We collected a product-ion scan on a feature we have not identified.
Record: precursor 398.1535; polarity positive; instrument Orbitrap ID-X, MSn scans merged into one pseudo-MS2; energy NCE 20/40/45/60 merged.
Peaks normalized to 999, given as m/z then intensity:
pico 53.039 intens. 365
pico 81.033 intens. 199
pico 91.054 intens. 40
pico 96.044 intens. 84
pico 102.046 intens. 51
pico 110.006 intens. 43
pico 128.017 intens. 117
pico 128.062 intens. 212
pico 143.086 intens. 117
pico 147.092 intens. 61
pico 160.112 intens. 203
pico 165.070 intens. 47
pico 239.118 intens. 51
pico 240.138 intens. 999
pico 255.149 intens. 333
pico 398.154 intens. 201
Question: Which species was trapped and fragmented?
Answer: [M+H]+
Question: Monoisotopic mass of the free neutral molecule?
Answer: 397.1460
Question: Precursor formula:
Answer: C21H24N3O3S+
Question: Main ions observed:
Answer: 255.149 C16H19N2O+; 240.138 C16H18NO+; 160.112 C11H14N+; 147.092 C9H11N2+; 53.039 C4H5+
Question: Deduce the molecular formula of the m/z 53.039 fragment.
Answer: C4H5+
Question: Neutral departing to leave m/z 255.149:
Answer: C5H5NO2S
Question: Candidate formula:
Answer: C21H23N3O3S
Question: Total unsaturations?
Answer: 12
Question: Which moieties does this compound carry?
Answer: sulfonamide, benzene ring, pyridine, pyrrolidine
Question: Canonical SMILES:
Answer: CC(C)c1oc(C2CCCN2S(=O)(=O)c2ccccn2)nc1-c1ccccc1
